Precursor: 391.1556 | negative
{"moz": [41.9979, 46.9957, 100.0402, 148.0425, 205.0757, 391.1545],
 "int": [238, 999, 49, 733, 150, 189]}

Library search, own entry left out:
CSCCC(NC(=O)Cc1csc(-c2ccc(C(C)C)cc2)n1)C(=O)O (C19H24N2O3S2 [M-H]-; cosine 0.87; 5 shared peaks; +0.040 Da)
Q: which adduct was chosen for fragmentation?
[M-H]-
Monoisotopic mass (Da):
392.1637
Composition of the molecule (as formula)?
C25H20N4O
Do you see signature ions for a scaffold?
41.9979 = cyanate
Into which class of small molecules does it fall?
Quinoline carboxamides
What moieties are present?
amide, benzene ring, pyridine, indole
Q: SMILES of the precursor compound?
O=C(NCCc1c[nH]c2ccccc12)c1cc(-c2ccncc2)nc2ccccc12
Which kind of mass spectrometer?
Orbitrap ID-X, MSn scans merged into one pseudo-MS2
Which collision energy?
merged NCE 20/30/40/60
